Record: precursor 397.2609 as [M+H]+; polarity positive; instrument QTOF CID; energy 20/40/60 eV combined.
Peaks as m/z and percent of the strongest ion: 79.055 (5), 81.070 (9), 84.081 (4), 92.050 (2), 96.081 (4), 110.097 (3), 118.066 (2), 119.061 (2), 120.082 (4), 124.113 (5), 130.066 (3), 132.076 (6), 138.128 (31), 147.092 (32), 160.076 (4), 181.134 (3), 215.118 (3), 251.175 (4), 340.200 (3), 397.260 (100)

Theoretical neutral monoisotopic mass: 396.2525
How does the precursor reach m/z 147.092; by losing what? C14H22N2O2
Class-specific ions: 84.081 = tetrahydropyridinium (piperidine type)
Which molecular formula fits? C23H32N4O2
How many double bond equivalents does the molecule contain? 10
Propose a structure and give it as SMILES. C1(N2CCCCC2CNC(=O)C2CCC(=O)N(C3CC3)C2c2ccncc2)CC1
